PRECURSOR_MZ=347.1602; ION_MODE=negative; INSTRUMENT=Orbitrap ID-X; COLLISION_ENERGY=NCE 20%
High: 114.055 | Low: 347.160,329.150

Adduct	[M-H]-
Neutral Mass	348.1685
Candidate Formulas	C11H21FN8O4 (+1.4 ppm), C17H27F2O3P (+2.6 ppm), C18H24N2O5 (-3.0 ppm), C14H20F4N6 (-3.1 ppm), C24H22F2 (-4.3 ppm); 28 CHNOPSFCl formulas within 5 ppm
Formula	C18H24N2O5
Fragments	329.150 C18H21N2O4-, 114.055 C5H8NO2-
Rdbe	8
Smiles	CC(NC(CCc1ccccc1)C(=O)O)C(=O)N1CCCC1C(=O)O
Name	Enalaprilat
